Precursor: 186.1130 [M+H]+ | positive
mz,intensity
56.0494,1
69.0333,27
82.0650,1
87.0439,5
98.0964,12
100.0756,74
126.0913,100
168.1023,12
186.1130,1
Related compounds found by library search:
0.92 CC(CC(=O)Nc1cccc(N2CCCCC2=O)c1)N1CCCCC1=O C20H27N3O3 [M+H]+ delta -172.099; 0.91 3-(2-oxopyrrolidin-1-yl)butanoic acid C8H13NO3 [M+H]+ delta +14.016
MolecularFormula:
C9H15NO3
Peak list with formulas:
126.0913 C7H12NO+; 100.0756 C5H10NO+; 69.0333 C4H5O+
rdbe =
3
Annotated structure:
CC(CC(=O)O)N1CCCCC1=O
Which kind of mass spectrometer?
Orbitrap ID-X
Energy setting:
NCE 30%
